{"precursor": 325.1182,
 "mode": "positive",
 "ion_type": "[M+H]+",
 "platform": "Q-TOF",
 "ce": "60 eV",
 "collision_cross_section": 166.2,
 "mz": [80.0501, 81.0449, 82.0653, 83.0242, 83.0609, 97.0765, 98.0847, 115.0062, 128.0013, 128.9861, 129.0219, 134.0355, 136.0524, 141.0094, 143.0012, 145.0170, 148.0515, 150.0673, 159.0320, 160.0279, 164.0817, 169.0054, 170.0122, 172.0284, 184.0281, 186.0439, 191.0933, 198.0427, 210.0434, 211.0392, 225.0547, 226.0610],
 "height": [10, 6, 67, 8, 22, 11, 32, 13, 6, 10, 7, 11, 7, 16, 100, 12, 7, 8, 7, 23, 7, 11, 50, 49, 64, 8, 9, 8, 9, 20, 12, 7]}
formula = C13H17ClN6O2
smiles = c1(OC)ncc(Cl)c(N2CCN(C)C(c3nc(C)no3)C2)n1
